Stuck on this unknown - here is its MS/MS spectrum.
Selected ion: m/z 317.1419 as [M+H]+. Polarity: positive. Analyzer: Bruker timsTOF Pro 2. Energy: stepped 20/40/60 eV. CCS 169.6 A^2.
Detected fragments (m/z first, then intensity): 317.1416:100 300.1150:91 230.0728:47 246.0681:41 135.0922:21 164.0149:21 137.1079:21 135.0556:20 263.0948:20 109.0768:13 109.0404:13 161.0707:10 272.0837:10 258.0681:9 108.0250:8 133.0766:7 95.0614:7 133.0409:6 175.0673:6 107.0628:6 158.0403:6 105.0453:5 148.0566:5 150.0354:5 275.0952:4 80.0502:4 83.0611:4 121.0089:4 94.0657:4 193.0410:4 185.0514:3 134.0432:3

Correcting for [M+H]+, the parent compound comes out at 317.1419 - 1.0073 = 316.1346 Da.
Formula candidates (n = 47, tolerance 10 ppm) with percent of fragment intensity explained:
C18H21ClN2O +1.2 ppm, 87%
C16H17FN4O2 +3.4 ppm, 98%
C11H18ClFN8 +6.1 ppm, 94%
Preferred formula C16H17FN4O2 -- +3.4 ppm, RDBE 10, strongest fragment support.
Major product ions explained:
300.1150 C16H15FN3O2+, loss of ammonia (H3N)
263.0948 C12H12FN4O2+, loss of C4H6
246.0681 C12H9FN3O2+, loss of C4H9N
230.0728 C12H9FN3O+, loss of C4H9NO
164.0149 C8H3FNO2+, loss of C8H15N3
161.0707 C9H9N2O+, loss of C7H9FN2O
135.0556 C7H7N2O+, loss of C9H11FN2O
Note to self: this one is C1CC(c2cnn(C)c2C(=O)Nc2ccc(F)c(C(N)=O)c2)C1, C16H17FN4O2.
